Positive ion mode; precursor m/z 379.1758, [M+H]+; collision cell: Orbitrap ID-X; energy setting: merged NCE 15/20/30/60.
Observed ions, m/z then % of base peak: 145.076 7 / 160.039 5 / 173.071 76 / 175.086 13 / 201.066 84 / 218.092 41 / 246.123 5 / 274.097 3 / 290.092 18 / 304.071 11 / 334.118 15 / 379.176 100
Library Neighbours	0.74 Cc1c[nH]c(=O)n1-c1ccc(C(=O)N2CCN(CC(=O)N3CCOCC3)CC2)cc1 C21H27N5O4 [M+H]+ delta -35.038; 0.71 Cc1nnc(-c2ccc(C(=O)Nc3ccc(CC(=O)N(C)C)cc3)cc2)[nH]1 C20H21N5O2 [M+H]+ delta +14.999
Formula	C21H22N4O3
Smiles	CCOc1ncc(C)c2c1C(c1ccc(C#N)cc1OC)C(C(N)=O)=C(C)N2
Name	Finerenone
